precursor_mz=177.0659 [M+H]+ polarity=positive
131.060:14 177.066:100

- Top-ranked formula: C9H8N2O2
- Output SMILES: O=C(O)Cc1c[nH]c2ncccc12
- Which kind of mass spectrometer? Orbitrap ID-X
- CE: NCE 20%
